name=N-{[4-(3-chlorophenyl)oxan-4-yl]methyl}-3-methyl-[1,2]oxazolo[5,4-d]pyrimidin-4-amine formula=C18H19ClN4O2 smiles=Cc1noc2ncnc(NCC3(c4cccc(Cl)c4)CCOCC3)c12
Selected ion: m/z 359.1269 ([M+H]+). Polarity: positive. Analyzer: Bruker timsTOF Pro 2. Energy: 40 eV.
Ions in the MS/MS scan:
above 30% of base peak at m/z 107.0248,125.0157,151.0623.
5-30% at m/z 124.0512,128.0627,129.0704,163.0315,163.0615.
CCS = 181.7
